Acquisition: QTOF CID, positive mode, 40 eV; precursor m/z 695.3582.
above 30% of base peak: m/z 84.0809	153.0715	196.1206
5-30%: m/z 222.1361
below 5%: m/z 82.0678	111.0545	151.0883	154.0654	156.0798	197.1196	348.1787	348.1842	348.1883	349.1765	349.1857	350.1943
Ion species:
[2M+H]+
exact_mass_neutral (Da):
347.1758
What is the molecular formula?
C17H22FN5O2
Which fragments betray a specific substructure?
84.0809 = tetrahydropyridinium (piperidine type)
Substructures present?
amide; methoxy; secondary amine; benzene ring; piperidine; aryl fluoride
Top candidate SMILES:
COc1cccc(F)c1C(C)NC(=O)c1cn(C2CCNCC2)nn1
